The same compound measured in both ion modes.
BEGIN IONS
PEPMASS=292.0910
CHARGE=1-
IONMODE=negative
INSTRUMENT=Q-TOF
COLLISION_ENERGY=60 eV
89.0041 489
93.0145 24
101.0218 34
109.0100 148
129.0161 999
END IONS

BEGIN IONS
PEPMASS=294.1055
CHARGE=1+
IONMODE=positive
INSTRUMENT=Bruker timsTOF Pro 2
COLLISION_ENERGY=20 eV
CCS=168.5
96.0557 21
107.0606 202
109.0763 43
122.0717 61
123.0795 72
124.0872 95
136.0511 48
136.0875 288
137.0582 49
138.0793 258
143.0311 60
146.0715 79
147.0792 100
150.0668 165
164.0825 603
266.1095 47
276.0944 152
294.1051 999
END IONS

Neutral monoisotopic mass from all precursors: 293.0983 from 292.0910 as [M-H]-, 293.0982 from 294.1055 as [M+H]+.
Formula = C14H13F2N3O2
Fragments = from the [M+H]+ precursor, 276.0944 C14H12F2N3O+, 150.0668 C7H8N3O+, 136.0875 C7H10N3+, 124.0872 C6H10N3+, 107.0606 C6H7N2+
Smiles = N(C(=O)COc1ccc(F)c(F)c1)c1n[nH]cc1C1CC1
